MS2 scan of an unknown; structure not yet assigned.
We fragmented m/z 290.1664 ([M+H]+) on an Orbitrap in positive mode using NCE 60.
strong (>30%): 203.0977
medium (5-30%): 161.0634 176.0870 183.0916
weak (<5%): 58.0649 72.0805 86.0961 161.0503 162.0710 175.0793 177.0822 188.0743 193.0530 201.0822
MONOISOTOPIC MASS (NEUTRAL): 289.1590. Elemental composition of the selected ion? C16H21FN3O+. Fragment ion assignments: 203.0977 C12H12FN2+; 183.0916 C12H11N2+; 161.0634 C10H8FN+. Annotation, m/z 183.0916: C12H11N2+. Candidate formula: C16H20FN3O. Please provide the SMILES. CCN(C)C(=O)C(C)Nc1cc(C)nc2ccc(F)cc12.
